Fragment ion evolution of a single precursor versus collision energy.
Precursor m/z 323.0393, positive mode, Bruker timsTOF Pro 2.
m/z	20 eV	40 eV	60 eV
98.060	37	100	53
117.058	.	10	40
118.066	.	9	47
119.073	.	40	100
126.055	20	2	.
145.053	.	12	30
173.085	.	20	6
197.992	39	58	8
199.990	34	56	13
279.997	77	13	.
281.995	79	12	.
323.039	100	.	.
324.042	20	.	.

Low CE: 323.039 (C14H16BrN2O2+) most intense. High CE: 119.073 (C8H9N+) most intense.
adduct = [M+H]+
fragments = 279.997 C12H11BrNO2+; 197.992 C8H9BrN+; 173.085 C11H11NO+; 145.053 C9H7NO+; 126.055 C6H8NO2+; 119.073 C8H9N+; 118.066 C8H8N+; 117.058 C8H7N+
formula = C14H15BrN2O2
smiles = c1(Br)ccc2c(c1)CCN2C(=O)C1CC(=O)N(C)C1
